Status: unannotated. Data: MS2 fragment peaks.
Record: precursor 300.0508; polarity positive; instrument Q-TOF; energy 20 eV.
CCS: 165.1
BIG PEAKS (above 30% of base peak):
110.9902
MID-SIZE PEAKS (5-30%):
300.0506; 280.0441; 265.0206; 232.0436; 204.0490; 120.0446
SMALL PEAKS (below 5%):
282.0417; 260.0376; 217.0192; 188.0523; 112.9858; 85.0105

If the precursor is [M+H]+, then M = 300.0508 - 1.0073 = 299.0435 Da.
Candidates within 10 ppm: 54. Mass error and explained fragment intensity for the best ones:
C13H11F2NO3S +2.5 ppm, 99%
C8H12ClF2N5OS +5.4 ppm, 99%
C7H12F2N5O2PS +6.0 ppm, 96%
Parsimony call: C13H11F2NO3S (+2.5 ppm, RDBE 8) beats C8H12ClF2N5OS, which covers the fragments equally but needs more heteroatom kinds.
Fragment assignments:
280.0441 C13H11FNO3S+, loss of hydrogen fluoride (FH)
265.0206 C12H8FNO3S+, loss of CH4F
260.0376 C13H10NO3S+, loss of F2H2
188.0523 C8H8F2NO2+, loss of C5H4OS
120.0446 C7H6NO+, loss of C6H6F2O2S
110.9902 C5H3OS+, loss of C8H9F2NO2
85.0105 C4H5S+, loss of C9H7F2NO3
Structure: COc1ccc(NC(=O)c2ccsc2)cc1OC(F)F (C13H11F2NO3S).
